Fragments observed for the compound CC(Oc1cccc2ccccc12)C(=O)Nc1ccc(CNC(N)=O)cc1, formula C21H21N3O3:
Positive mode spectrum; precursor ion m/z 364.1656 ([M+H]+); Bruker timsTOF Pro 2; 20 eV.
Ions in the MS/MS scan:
106.066 | 200 (C7H8N+)
132.082 | 97 (C9H10N+)
160.076 | 182 (C10H10NO+)
161.084 | 75 (C10H11NO+)
171.081 | 380 (C12H11O+)
199.076 | 273 (C13H11O2+)
292.134 | 421 (C19H18NO2+)
304.134 | 999 (C20H18NO2+)
Collision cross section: 196.9
